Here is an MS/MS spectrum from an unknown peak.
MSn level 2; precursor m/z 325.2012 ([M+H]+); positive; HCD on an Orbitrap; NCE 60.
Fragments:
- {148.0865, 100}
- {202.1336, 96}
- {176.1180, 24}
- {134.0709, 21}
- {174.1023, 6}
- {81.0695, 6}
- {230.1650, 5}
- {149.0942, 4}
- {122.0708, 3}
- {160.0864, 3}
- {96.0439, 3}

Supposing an [M+H]+ ion, M works out to 325.2012 - 1.0073 = 324.1939 Da.
Formula: C19H24N4O, -3.4 ppm, RDBE 10 (one of 13 candidates at 5 ppm).
Breaking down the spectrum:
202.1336 C12H16N3+, loss of C7H9NO
176.1180 C10H14N3+, loss of C9H11NO
174.1023 C10H12N3+, loss of C9H13NO
148.0865 C8H10N3+, loss of C11H15NO
134.0709 C7H8N3+, loss of C12H17NO
Spectrum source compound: c1cc(OCC2CCCN(c3cc(C4CCC4)ncn3)C2)ccn1, C19H24N4O.
